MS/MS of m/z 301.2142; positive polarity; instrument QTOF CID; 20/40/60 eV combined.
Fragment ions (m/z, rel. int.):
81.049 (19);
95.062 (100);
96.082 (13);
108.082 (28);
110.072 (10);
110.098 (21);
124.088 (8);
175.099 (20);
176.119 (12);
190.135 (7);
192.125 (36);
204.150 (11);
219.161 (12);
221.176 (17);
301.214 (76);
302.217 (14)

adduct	[M+H]+
formula	C16H24N6
smiles	Cn1ccnc1CN(Cc1cc[nH]n1)C1CC12CCNCC2
